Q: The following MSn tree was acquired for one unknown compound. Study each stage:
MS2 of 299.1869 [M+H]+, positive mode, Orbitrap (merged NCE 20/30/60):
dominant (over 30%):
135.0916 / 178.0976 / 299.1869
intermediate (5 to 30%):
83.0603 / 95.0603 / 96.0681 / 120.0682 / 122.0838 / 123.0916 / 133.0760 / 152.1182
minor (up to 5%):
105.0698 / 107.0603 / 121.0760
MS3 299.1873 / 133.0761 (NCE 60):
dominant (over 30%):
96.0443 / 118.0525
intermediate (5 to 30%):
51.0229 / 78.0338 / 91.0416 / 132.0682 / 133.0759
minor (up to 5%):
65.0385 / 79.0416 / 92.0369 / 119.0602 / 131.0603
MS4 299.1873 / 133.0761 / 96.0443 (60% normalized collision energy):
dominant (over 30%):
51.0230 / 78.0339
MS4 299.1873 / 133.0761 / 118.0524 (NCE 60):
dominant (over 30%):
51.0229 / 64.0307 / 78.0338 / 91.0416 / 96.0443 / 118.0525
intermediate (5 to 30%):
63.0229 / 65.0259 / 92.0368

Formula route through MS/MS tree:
C17H23N4O+, minus C9H14N2O gives C8H9N2+, minus CH3 gives C7H6N2+
Which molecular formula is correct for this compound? C17H22N4O. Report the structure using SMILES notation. Cn1ccnc1C1CCN(C(=O)NCCc2ccccc2)C1.
